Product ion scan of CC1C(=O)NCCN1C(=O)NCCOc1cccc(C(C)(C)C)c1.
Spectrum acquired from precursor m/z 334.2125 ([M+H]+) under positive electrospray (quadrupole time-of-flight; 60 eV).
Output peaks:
**low** 184.110 [C8H14N3O2+], 140.083 [C6H10N3O+], 99.056 [C4H7N2O+], 86.048 [C3H6N2O+]
**mid** 156.114 [C7H14N3O+], 141.067 [C6H9N2O2+], 87.093 [C4H11N2+], 87.056 [C3H7N2O+], 71.061 [C3H7N2+], 70.066 [C4H8N+], 70.029 [C3H4NO+]
**high** 113.072 [C5H9N2O+]
